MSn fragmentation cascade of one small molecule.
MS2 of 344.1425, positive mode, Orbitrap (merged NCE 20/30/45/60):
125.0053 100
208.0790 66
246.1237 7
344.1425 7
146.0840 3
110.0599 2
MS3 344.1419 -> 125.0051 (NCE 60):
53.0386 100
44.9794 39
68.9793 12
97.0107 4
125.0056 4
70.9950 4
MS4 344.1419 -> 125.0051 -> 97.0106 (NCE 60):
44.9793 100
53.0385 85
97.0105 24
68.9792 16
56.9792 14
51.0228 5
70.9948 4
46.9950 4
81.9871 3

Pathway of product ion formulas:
C18H22N3O2S+ -(C12H17N3O)-> C6H5OS+ -(CO)-> C5H5S+
How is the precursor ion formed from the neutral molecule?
[M+H]+
Assigned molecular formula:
C18H21N3O2S
Which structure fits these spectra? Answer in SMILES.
Cc1csc(C(=O)N2CCC(COc3ccc(C4CC4)nn3)C2)c1
Compound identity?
3-cyclopropyl-6-{[1-(4-methylthiophene-2-carbonyl)pyrrolidin-3-yl]methoxy}pyridazine
